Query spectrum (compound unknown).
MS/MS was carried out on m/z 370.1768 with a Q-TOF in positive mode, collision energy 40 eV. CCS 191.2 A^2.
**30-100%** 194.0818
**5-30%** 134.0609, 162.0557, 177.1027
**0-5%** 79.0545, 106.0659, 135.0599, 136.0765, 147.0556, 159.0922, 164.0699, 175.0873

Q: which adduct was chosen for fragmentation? [M+H]+
Calculate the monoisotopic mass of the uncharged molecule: 369.1689
Which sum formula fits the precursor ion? C20H24N3O4+
Peak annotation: 194.0818 C10H12NO3+; 177.1027 C10H13N2O+; 162.0557 C9H8NO2+
Annotation, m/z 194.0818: C10H12NO3+
What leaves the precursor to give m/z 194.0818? C10H12N2O
What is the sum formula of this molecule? C20H23N3O4
Double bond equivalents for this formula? 11
Which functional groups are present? ester, amide, lactam, methoxy, benzene ring
Structure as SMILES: CCc1[nH]c(C(=O)Nc2ccccc2N2CCCC2=O)c(C)c1C(=O)OC
State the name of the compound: methyl 2-ethyl-4-methyl-5-{[2-(2-oxopyrrolidin-1-yl)phenyl]carbamoyl}-1H-pyrrole-3-carboxylate
